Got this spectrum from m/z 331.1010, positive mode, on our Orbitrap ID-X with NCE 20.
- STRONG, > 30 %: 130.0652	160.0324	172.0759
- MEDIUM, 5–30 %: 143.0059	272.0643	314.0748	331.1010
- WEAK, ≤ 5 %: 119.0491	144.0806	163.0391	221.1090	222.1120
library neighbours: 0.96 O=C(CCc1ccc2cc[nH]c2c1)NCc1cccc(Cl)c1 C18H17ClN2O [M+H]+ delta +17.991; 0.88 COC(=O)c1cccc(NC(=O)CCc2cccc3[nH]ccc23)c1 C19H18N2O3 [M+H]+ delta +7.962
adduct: [M+H]+
candidate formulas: C18H16ClFN2O (+0.6 ppm), C11H24ClN2O3PS (+1.0 ppm), C10H20ClFN4O3S (+2.6 ppm), C16H12F2N4O2 (+2.7 ppm), C16H15FN4OS (-4.0 ppm); 40 CHNOPSFCl formulas within 5 ppm
formula: C18H16ClFN2O
precursor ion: C18H17ClFN2O+
fragments: 314.0748 C18H14ClFNO+; 172.0759 C11H10NO+; 160.0324 C7H8ClFN+; 143.0059 C7H5ClF+; 130.0652 C9H8N+
rdbe: 11
smiles: C(=O)(CCc1ccc2[nH]ccc2c1)NCc1ccc(F)c(Cl)c1
name: N-[(3-CHLORO-4-FLUOROPHENYL)METHYL]-3-(1H-INDOL-5-YL)PROPANAMIDE
